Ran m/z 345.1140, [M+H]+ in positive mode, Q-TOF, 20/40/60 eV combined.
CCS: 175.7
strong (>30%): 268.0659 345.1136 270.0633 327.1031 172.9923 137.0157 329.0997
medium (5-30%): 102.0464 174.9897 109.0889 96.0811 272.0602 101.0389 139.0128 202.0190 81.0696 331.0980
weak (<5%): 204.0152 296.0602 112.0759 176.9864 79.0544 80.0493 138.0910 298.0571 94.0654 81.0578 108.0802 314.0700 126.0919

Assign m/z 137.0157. C8H6Cl+. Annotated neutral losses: H2O (water) to 327.1031. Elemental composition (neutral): C16H22Cl2N2O2. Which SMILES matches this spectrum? CNC(=O)CC1(O)CCCN(CCc2cc(Cl)cc(Cl)c2)C1.
